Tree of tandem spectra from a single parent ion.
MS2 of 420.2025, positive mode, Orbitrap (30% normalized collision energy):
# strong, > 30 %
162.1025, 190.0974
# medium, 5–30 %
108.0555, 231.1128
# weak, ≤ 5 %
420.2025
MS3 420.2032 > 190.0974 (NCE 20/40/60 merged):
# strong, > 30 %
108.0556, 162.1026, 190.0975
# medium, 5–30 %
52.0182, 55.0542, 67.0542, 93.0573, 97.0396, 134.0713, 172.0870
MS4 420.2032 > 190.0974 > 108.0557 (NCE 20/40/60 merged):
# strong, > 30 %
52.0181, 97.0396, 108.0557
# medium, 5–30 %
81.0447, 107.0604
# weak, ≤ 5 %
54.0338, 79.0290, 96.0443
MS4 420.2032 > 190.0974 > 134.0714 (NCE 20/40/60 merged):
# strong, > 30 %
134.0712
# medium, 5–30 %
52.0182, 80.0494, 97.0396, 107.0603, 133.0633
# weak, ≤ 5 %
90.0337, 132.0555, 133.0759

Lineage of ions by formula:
C23H26N5O3+ -(C13H14N2O2)-> C10H12N3O+ -(C5H6O)-> C5H6N3+
C23H26N5O3+ -(C13H14N2O2)-> C10H12N3O+ -(C3H4O)-> C7H8N3+
{"adduct": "[M+H]+", "formula": "C23H25N5O3", "smiles": "COc1cc(OC)cc(-c2cccc(NC(=O)C3CCN(c4cnccn4)CC3)n2)c1"}
